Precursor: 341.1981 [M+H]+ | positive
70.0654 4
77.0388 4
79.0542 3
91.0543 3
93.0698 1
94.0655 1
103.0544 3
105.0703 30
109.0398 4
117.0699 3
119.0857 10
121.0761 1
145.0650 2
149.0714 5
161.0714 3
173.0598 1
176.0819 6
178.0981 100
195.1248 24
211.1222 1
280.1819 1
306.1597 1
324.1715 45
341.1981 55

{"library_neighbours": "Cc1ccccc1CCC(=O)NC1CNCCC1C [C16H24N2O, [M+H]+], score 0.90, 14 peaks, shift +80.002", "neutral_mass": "340.1899", "candidate_formulas": "C19H24N4O2 (+2.6 ppm), C9H25FN10OS (-2.7 ppm), C13H29ClN4O4 (+9.1 ppm); 37 CHNOPSFCl formulas within 10 ppm", "formula": "C19H24N4O2", "fragments": "324.1715 C19H22N3O2+; 195.1248 C9H15N4O+; 178.0981 C9H12N3O+; 176.0819 C9H10N3O+; 149.0714 C8H9N2O+; 119.0857 C9H11+; 105.0703 C8H9+; 77.0388 C6H5+", "diagnostic_ions": "77.0388 = phenyl", "groups": "amide, benzene ring, piperidine, pyrazole", "name": "3-{1-[3-(4-methylphenyl)propanoyl]piperidin-3-yl}-1H-pyrazole-5-carboxamide", "smiles": "O=C(N)c1cc(C2CCCN(C(=O)CCc3ccc(C)cc3)C2)n[nH]1", "instrument": "Bruker timsTOF Pro 2", "collision_energy": "stepped 20/40/60 eV", "ccs": "173.5"}
